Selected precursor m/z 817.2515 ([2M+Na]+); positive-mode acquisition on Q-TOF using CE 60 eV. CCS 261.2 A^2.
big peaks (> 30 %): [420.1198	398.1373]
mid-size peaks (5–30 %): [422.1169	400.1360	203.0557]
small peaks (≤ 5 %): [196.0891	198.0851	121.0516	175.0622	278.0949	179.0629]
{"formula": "C20H20ClN5O2", "fragments": "420.1198 C20H20ClN5NaO2+; 196.0891 C11H15ClN+", "rdbe": "13", "smiles": "O=C(CCc1nc(-c2ncccn2)no1)N1CCCC1Cc1ccccc1Cl"}
